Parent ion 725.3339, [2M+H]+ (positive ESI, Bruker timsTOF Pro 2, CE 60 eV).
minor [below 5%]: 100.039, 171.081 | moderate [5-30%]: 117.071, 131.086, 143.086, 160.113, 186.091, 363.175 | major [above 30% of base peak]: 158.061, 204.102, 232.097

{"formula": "C22H22N2O3", "precursor_ion": "C44H45N4O6+", "name": "1-(1-methyl-1H-indole-2-carbonyl)-4-phenylpiperidine-4-carboxylic acid", "smiles": "Cn1c(C(=O)N2CCC(C(=O)O)(c3ccccc3)CC2)cc2ccccc21"}
